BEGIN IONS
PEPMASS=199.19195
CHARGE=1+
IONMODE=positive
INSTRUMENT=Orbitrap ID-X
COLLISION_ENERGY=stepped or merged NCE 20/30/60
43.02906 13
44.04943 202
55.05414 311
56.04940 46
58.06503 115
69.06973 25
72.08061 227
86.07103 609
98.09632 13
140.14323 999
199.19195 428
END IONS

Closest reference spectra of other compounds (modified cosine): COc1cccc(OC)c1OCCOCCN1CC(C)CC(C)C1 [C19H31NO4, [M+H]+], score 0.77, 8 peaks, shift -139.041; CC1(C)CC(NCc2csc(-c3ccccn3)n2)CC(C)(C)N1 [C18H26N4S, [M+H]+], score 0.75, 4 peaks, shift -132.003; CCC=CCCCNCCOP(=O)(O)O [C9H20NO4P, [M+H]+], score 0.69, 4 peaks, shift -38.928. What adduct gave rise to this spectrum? [M+H]+. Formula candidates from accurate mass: C10H22N4 (+1.1 ppm). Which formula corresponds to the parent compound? C10H22N4. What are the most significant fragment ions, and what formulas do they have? 140.14323 C9H18N+, 86.07103 C3H8N3+, 72.08061 C4H10N+, 55.05414 C4H7+, 44.04943 C2H6N+. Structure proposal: C1CCCCN(CCN=C(N)N)CC1. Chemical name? guanethidine sulfate.
